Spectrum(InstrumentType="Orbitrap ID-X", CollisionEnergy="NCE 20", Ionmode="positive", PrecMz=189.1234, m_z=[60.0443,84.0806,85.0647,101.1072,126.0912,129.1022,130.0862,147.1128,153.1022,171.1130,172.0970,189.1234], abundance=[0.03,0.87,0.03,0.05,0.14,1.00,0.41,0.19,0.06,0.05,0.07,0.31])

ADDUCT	[M+H]+
CANDIDATE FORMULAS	C8H16N2O3 (+0.2 ppm)
FORMULA	C8H16N2O3
FRAGMENTS	172.0970 C8H14NO3+; 153.1022 C8H13N2O+; 147.1128 C6H15N2O2+; 130.0862 C6H12NO2+; 129.1022 C6H13N2O+; 126.0912 C7H12NO+; 101.1072 C5H13N2+; 84.0806 C5H10N+
RDBE	2
SMILES	CC(=O)NC(CCCCN)C(=O)O
